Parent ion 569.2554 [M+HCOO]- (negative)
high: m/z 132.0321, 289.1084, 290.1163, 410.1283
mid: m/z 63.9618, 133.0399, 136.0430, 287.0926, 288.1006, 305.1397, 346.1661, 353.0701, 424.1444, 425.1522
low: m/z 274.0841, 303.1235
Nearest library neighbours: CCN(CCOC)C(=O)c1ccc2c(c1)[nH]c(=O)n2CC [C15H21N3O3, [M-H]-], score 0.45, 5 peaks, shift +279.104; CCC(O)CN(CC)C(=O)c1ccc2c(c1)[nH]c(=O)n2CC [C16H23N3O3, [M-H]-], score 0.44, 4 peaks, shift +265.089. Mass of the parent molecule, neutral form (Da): 524.2570. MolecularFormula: C27H36N6O3S. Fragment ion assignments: 424.1444 C21H22N5O3S-, 410.1283 C20H20N5O3S-, 353.0701 C17H13N4O3S-, 63.9618 O2S-. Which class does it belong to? Benzenesulfonamides. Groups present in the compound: tertiary amine; aniline nitrogen; sulfonamide; benzene ring; pyrrolidine; pyrimidine. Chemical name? Fedratinib. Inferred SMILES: Cc1cnc(Nc2ccc(OCCN3CCCC3)cc2)nc1Nc1cccc(S(=O)(=O)NC(C)(C)C)c1. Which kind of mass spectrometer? Orbitrap ID-X. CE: NCE 60%.
